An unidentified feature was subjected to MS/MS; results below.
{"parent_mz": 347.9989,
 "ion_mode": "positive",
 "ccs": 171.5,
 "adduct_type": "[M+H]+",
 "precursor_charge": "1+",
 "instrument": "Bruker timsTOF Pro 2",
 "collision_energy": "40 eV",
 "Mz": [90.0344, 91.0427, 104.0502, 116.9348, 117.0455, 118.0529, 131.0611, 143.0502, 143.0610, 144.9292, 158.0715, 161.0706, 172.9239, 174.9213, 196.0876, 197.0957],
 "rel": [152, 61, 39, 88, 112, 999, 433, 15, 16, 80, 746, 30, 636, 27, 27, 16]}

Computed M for [M+H]+: 347.9989 - 1.0073 = 346.9916
The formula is C14H10BrN3O3 (+3.1 ppm, RDBE 11).
Interpretation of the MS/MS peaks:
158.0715 C9H8N3+, loss of C5H3BrO3
118.0529 C7H6N2+, loss of C7H5BrNO3
117.0455 C7H5N2+, loss of C7H6BrNO3
116.9348 C3H2Br+, loss of C11H9N3O3
90.0344 C6H4N+, loss of C8H7BrN2O3
Putative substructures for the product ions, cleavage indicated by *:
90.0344 *Nc1ccccc1*
On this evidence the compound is N-{2-[5-(5-bromofuran-3-yl)-1,2,4-oxadiazol-3-yl]phenyl}acetamide (C14H10BrN3O3), SMILES CC(=O)Nc1ccccc1-c1noc(-c2coc(Br)c2)n1.
